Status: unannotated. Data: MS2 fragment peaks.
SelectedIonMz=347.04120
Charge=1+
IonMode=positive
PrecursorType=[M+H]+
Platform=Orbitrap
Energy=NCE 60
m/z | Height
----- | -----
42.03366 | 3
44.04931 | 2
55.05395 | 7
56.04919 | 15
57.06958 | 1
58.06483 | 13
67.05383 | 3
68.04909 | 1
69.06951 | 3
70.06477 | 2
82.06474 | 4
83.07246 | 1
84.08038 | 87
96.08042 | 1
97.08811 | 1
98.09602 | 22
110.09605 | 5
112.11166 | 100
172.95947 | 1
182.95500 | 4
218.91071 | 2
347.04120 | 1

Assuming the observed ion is [M+H]+, M is 347.04120 - 1.0073 = 346.0339 Da.
Allowing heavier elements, C13H19BrN2O2S fits at -3.3 ppm (RDBE 5).
Assign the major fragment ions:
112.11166 C7H14N+, loss of C6H6BrNO2S
110.09605 C7H12N+, loss of C6H8BrNO2S
98.09602 C6H12N+, loss of C7H8BrNO2S
84.08038 C5H10N+, loss of C8H10BrNO2S
58.06483 C3H8N+, loss of C10H12BrNO2S
56.04919 C3H6N+, loss of C10H14BrNO2S
55.05395 C4H7+, loss of C9H13BrN2O2S
It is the C13H19BrN2O2S compound drawn as CCN1CCCC1CNS(=O)(=O)c1ccc(Br)cc1.
